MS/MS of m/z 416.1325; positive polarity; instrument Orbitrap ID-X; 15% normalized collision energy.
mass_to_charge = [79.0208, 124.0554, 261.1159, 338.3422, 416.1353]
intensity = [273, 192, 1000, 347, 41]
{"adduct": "[M+H]+", "formula": "C22H22FNO4S", "smiles": "Cc1ccc(S(=O)(=O)N(CC(O)COc2ccccc2)c2ccc(F)cc2)cc1"}
